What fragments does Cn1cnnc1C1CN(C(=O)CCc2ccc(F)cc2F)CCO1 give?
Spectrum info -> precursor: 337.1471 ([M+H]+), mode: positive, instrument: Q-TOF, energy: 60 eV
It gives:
peakList:
  - x: 72.045
    intensity: 3
    assignment: "C3H6NO+"
  - x: 75.023
    intensity: 4
    assignment: "C6H3+"
  - x: 84.056
    intensity: 59
    assignment: "C3H6N3+"
  - x: 86.061
    intensity: 25
    assignment: "C4H8NO+"
  - x: 96.056
    intensity: 20
    assignment: "C4H6N3+"
  - x: 98.072
    intensity: 26
    assignment: "C4H8N3+"
  - x: 101.020
    intensity: 4
  - x: 101.039
    intensity: 25
    assignment: "C8H5+"
  - x: 110.072
    intensity: 8
    assignment: "C5H8N3+"
  - x: 114.067
    intensity: 8
    assignment: "C4H8N3O+"
  - x: 121.045
    intensity: 20
  - x: 126.066
    intensity: 3
    assignment: "C5H8N3O+"
  - x: 127.036
    intensity: 100
    assignment: "C7H5F2+"
  - x: 140.082
    intensity: 8
    assignment: "C6H10N3O+"
  - x: 141.052
    intensity: 25
    assignment: "C8H7F2+"
  - x: 169.109
    intensity: 16
    assignment: "C7H13N4O+"
